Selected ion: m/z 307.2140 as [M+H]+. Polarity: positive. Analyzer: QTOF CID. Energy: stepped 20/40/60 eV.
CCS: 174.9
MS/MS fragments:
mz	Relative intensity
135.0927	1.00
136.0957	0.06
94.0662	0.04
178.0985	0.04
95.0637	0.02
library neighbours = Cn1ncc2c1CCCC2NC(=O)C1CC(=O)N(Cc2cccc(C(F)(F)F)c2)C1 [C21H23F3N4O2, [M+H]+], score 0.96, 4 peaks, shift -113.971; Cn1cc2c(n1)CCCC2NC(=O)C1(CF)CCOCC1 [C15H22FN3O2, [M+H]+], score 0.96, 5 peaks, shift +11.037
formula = C16H26N4O2
fragments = 178.0985 C9H12N3O+; 135.0927 C8H11N2+; 94.0662 C6H8N+
smiles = CCOC1CCCN(C(=O)NC2CCCc3c2cnn3C)C1
name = 3-ethoxy-N-(1-methyl-4,5,6,7-tetrahydro-1H-indazol-4-yl)piperidine-1-carboxamide
